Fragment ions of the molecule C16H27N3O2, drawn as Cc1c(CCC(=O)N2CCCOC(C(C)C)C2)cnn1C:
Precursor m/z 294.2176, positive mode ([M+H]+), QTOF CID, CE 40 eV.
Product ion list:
mz	relative abundance
88.076	2
109.077	100
126.128	3
144.139	15
151.087	7
CCS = 174.4
